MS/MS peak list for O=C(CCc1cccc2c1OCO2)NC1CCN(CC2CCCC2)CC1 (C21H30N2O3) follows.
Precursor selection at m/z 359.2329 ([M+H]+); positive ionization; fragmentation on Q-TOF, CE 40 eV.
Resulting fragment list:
No., m/z (Th), int, assignment
1, 359.2335, 26, C21H31N2O3+
2, 260.1286, 15, C15H18NO3+
3, 183.1862, 3, C11H23N2+
4, 166.1597, 100, C11H20N+
5, 164.1442, 4, C11H18N+
6, 149.0607, 5, C9H9O2+
7, 135.0448, 17, C8H7O2+
8, 98.0969, 30, C6H12N+
9, 84.0814, 10, C5H10N+
10, 83.0861, 3, C6H11+
CCS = 183.7
